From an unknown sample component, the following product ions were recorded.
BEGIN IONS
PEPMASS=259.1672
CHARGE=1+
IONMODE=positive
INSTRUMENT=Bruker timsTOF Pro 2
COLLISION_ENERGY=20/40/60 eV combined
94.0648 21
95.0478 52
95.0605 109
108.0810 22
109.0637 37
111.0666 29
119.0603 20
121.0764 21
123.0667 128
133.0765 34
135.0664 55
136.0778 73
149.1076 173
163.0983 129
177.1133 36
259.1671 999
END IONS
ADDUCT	[M+H]+
FRAGMENTS	163.0983 C8H11N4+; 149.1076 C9H13N2+; 123.0667 C5H7N4+
FORMULA	C13H18N6
GROUPS	aniline nitrogen, piperidine, pyrazole, pyrimidine
SMILES	Cn1nccc1C1CCCN(c2cc(N)ncn2)C1
